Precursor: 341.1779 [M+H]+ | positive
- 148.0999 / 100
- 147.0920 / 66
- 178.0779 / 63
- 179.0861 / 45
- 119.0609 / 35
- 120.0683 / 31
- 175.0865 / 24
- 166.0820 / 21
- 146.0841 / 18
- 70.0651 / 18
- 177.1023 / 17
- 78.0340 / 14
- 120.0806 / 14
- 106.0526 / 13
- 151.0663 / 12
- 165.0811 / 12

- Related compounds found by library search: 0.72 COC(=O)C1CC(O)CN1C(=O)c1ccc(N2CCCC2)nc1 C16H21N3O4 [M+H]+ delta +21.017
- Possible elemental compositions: C21H25ClN2 (0.0 ppm), C19H21FN4O (+2.0 ppm), C11H28N6O2S2 (-2.6 ppm), C21H24O4 (+9.3 ppm), C9H25ClN10S (+9.8 ppm); 44 CHNOPSFCl formulas within 10 ppm
- Molecular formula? C19H21FN4O
- Fragment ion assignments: 175.0865 C10H11N2O+, 148.0999 C9H12N2+, 147.0920 C9H11N2+, 120.0683 C7H8N2+, 119.0609 C7H7N2+
- Name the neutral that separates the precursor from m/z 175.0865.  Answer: C9H11FN2
- Elucidated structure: c1(C(=O)N2CCN(C)c3ccc(F)cc32)ccc(N2CCCC2)nc1
- Instrument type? Bruker timsTOF Pro 2
- Collision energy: 60 eV
- Collision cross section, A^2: 184.2
